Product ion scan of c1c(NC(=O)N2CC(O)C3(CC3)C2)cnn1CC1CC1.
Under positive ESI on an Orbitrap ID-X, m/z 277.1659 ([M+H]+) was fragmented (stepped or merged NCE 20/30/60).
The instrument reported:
96.081 (999), 55.054 (400), 277.166 (372), 164.082 (317), 223.119 (266), 94.065 (147), 68.049 (126), 205.108 (99)
